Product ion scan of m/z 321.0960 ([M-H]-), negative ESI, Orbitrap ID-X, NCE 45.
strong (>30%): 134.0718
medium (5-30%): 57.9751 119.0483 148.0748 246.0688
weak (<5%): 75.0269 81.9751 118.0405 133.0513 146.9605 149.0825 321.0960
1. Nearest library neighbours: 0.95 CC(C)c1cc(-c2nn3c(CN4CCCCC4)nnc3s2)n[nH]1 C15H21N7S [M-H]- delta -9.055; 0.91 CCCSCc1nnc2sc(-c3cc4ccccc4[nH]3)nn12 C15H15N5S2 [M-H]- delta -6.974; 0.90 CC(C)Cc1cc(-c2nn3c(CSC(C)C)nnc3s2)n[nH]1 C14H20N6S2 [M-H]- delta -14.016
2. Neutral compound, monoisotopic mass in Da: 322.1034
3. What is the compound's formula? C13H18N6S2
4. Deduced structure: CCCSCc1nnc2sc(-c3cc(C(C)C)[nH]n3)nn12
